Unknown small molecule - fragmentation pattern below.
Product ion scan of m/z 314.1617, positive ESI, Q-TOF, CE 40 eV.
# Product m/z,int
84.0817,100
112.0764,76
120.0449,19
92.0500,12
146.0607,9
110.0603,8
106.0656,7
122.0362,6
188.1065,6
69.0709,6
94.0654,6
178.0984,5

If [M+H]+ is correct, the neutral compound is 314.1617 - 1.0073 = 313.1544 Da.
There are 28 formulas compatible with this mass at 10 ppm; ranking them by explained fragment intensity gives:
C16H19N5O2 +1.8 ppm, 100%
C13H20FN5O3 -1.9 ppm, 100%
C14H24N3O3P -3.5 ppm, 100%
Result: C16H19N5O2 (+1.8 ppm, RDBE 10). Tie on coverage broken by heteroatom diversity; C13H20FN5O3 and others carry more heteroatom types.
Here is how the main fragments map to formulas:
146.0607 C9H8NO+, loss of C7H12N4O
120.0449 C7H6NO+, loss of C9H14N4O
112.0764 C6H10NO+, loss of C10H10N4O
110.0603 C6H8NO+, loss of C10H12N4O
106.0656 C7H8N+, loss of C9H12N4O2
92.0500 C6H6N+, loss of C10H14N4O2
84.0817 C5H10N+, loss of C11H10N4O2; tetrahydropyridinium (piperidine type)
Identified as O=C(Nc1ccccc1)C1CCCN(C(=O)Nc2cn[nH]c2)C1 (molecular formula C16H19N5O2).
Similar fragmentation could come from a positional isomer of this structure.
